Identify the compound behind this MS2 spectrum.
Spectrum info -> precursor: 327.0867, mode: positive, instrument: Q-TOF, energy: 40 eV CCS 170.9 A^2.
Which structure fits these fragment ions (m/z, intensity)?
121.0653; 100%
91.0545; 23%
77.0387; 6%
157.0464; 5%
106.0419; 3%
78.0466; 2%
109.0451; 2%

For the [M+H]+ case the neutral comes to 327.0867 - 1.0073 = 326.0794 Da.
formula_candidates=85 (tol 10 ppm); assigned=C16H16F2O3S; error=+1.8 ppm; rdbe=8
With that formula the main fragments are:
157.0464 C8H7F2O+, loss of C8H10O2S
121.0653 C8H9O+, loss of C8H8F2O2S
91.0545 C7H7+, loss of C9H10F2O3S; benzyl/tropylium
77.0387 C6H5+, loss of C10H12F2O3S; phenyl
Cleavage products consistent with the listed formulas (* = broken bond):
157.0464 *Cc1cccc(OC(F)F)c1
121.0653 *Cc1cccc(OC)c1
Record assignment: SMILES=COc1cccc(CS(=O)Cc2cccc(OC(F)F)c2)c1; formula=C16H16F2O3S
